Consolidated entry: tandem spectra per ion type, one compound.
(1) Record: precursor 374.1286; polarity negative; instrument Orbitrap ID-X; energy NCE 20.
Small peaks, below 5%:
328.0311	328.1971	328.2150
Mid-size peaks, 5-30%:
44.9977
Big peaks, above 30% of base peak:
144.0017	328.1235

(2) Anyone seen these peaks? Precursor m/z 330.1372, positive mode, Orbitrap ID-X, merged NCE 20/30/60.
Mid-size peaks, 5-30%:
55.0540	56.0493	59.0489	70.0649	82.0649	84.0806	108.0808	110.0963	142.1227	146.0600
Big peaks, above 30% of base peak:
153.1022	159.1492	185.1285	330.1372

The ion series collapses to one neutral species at 329.1304 from 374.1286 as [M+HCOO]-, 329.1299 from 330.1372 as [M+H]+.
Question: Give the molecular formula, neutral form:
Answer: C15H21ClFN3O2
Question: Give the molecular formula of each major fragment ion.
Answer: from the [M+H]+ precursor, 185.1285 C9H17N2O2+; 159.1492 C8H19N2O+; 153.1022 C8H13N2O+; 70.0649 C4H8N+; 56.0493 C3H6N+
Question: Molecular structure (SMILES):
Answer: COCCN1CCC(CNC(=O)Nc2ccc(F)c(Cl)c2)C1
